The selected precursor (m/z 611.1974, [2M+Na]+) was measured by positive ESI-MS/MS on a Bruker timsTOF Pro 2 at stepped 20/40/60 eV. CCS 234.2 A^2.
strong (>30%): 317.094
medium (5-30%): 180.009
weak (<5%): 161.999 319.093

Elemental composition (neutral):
C14H18N2O3S
Identity:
2-[3-(1,3-thiazol-4-yl)propanoyl]-octahydrocyclopenta[c]pyrrole-1-carboxylic acid
Can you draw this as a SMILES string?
C12CCCC1C(C(=O)O)N(C(=O)CCc1cscn1)C2
